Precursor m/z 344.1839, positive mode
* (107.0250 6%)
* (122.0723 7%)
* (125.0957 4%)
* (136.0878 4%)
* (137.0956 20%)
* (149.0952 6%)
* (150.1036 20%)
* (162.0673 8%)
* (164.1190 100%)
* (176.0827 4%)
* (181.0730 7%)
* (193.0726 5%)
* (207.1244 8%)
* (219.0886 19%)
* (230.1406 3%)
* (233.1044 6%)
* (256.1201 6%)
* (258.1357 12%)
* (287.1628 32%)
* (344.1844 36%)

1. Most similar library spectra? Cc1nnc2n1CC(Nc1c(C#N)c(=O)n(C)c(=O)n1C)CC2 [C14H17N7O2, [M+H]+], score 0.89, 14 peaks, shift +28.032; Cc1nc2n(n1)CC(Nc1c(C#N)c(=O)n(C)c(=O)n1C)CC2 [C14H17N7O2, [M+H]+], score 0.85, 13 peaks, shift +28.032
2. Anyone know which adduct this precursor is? [M+H]+
3. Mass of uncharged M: 343.1757
4. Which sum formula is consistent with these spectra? C16H21N7O2
5. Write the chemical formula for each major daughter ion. 287.1628 C14H19N6O+, 219.0886 C10H11N4O2+, 164.1190 C9H14N3+, 162.0673 C8H8N3O+, 150.1036 C8H12N3+
6. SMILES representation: CC(C)c1nnc2n1CC(Nc1c(C#N)c(=O)n(C)c(=O)n1C)CC2
7. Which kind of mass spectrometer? Bruker timsTOF Pro 2
8. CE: 40 eV
9. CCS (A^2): 182.9
